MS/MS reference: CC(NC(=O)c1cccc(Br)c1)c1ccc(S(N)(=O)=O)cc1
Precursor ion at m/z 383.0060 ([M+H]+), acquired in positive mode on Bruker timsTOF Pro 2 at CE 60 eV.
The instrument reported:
77.039;43 [C6H5+]
79.981;14 [H2NO2S+]
91.055;29 [C7H7+]
93.070;18
103.055;77 [C8H7+]
104.064;55 [C8H8+]
118.066;10 [C8H8N+]
120.082;96 [C8H10N+]
121.066;39
154.950;100 [C6H4Br+]
156.965;13 [C6H6Br+]
182.945;98 [C7H4BrO+]
Collision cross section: 188.2
